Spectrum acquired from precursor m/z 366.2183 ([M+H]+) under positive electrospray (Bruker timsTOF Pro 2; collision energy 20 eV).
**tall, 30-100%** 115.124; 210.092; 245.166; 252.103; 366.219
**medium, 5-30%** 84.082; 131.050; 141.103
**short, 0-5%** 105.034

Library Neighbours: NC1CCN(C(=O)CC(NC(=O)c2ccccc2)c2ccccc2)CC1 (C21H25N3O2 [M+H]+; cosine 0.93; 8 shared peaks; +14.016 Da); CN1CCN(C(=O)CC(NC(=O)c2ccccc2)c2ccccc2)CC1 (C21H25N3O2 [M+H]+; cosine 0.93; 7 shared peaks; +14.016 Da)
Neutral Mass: 365.2103
Candidate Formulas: C22H27N3O2 (+1.9 ppm), C21H32ClNO2 (-3.1 ppm), C18H23N9 (+9.3 ppm); 35 CHNOPSFCl formulas within 10 ppm
Formula: C22H27N3O2
Diagnostic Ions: 105.034 = benzoyl, 84.082 = tetrahydropyridinium (piperidine type)
Name: N-{3-[4-(methylamino)piperidin-1-yl]-3-oxo-1-phenylpropyl}benzamide
Smiles: c1cccc(C(=O)NC(CC(=O)N2CCC(NC)CC2)c2ccccc2)c1
